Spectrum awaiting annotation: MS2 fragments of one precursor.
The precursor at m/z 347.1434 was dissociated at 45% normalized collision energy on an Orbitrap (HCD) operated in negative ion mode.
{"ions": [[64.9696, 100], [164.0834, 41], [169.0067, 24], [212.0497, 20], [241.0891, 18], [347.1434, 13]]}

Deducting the [M-H]- adduct from the precursor gives 347.1434 + 1.0073 = 348.1507 Da.
formula_candidates=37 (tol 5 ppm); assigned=C18H24N2O3S; error=-0.3 ppm; rdbe=8
Main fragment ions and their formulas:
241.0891 C12H17O3S-, loss of C6H6N2
169.0067 C6H5N2O2S-, loss of C12H18O
64.9696 HO2S-, loss of C18H22N2O
Fragment-to-structure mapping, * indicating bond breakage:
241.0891 *S(=O)(=O)c1cc(C(C)C)c(OCC)cc1C
169.0067 *S(=O)(=O)NCc1ccncc1
Identity: 4-ethoxy-5-isopropyl-2-methyl-N-(4-pyridinylmethyl)benzenesulfonamide, C18H24N2O3S, structure CCOc1cc(C)c(S(=O)(=O)NCc2ccncc2)cc1C(C)C.
